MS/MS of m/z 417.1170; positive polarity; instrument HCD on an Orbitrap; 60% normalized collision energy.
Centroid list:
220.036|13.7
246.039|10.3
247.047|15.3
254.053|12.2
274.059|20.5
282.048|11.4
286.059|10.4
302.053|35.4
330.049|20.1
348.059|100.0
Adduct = [M+H]+
Fragments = 348.059 C16H9F3N3O3+, 330.049 C16H7F3N3O2+, 302.053 C15H7F3N3O+, 274.059 C14H7F3N3+, 247.047 C13H6F3N2+
Formula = C20H15F3N4O3
Rdbe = 14
Smiles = NC1C2CN(c3nc4c(cc3F)c(=O)c(C(=O)O)cn4-c3ccc(F)cc3F)CC12
Name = Trovafloxacin
